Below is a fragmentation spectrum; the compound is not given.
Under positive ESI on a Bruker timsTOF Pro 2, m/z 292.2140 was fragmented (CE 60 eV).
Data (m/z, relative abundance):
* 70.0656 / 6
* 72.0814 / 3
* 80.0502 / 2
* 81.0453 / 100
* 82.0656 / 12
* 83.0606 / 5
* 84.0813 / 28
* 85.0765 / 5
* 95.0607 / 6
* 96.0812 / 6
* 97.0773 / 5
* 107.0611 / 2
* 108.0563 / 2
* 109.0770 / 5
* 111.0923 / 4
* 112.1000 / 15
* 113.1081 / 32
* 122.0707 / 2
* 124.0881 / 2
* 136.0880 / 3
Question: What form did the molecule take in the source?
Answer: [M+H]+
Question: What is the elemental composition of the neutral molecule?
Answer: C15H25N5O
Question: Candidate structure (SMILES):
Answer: O=C(CN1CCCN(Cc2cnc[nH]2)CC1)N1CCCC1
